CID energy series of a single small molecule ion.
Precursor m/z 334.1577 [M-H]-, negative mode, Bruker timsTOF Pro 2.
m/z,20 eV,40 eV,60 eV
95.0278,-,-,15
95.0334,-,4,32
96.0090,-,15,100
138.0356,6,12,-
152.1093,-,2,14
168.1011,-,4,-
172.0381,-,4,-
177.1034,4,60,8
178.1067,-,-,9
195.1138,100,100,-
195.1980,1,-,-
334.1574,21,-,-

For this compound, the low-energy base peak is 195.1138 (C10H15N2O2-) and the high-energy base peak is 96.0090 (C4H2NO2-).
Give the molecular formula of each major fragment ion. 195.1138 C10H15N2O2-, 177.1034 C10H13N2O-, 138.0356 C7H5FNO-, 96.0090 C4H2NO2-
MolecularFormula: C17H22FN3O3
SMILES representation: NC(=O)CC(NC(=O)c1ccccc1F)C(=O)NC1CCCCC1
